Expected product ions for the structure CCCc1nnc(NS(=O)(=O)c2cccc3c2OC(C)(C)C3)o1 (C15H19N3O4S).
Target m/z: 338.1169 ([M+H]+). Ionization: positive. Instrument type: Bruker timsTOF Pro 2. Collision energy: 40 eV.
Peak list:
193.0323:322[C10H9O2S+] 147.0812:441[C10H11O+] 146.0730:357 132.0573:254 128.0824:621[C5H10N3O+] 119.0858:999[C9H11+] 111.0557:390[C5H7N2O+] 91.0544:664[C7H7+]
CCS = 175.1
